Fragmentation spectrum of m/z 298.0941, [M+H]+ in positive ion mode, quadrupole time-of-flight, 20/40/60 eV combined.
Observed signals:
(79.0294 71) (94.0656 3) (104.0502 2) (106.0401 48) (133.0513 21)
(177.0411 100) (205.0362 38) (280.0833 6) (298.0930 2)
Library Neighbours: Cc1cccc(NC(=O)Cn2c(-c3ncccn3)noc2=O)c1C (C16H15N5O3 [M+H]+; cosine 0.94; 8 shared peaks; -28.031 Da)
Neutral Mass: 297.0862
Candidate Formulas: C8H17Cl2N7O (-1.1 ppm), C14H11N5O3 (+2.1 ppm), C8H13F2N5O5 (-5.6 ppm), C9H20ClN5S2 (+6.6 ppm), C9H17F2N5S2 (-8.5 ppm); 35 CHNOPSFCl formulas within 10 ppm
Formula: C14H11N5O3
Fragments: 280.0833 C14H10N5O2+, 205.0362 C8H5N4O3+, 177.0411 C7H5N4O2+, 133.0513 C6H5N4+, 79.0294 C4H3N2+
Groups: amide, benzene ring
Smiles: O=C(Cn1c(-c2cnccn2)noc1=O)Nc1ccccc1
Name: 2-[5-oxo-3-(pyrazin-2-yl)-4,5-dihydro-1,2,4-oxadiazol-4-yl]-N-phenylacetamide
